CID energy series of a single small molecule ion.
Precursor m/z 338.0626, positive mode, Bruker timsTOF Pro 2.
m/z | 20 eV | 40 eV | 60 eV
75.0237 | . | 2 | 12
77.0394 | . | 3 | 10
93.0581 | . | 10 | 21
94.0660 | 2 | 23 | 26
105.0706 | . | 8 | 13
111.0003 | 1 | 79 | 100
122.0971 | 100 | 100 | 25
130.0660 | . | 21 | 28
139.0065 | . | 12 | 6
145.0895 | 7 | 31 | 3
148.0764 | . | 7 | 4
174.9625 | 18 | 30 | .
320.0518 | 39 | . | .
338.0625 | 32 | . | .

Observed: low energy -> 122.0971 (C8H12N+) base peak; high energy -> 111.0003 (C6H4Cl+) base peak.
Adduct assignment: [M+H]+
Elemental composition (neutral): C16H16ClNO3S
Candidate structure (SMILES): CCc1ccc(NC(=O)CS(=O)(=O)c2ccc(Cl)cc2)cc1
Which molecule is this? 2-(4-chlorobenzenesulfonyl)-N-(4-ethylphenyl)acetamide
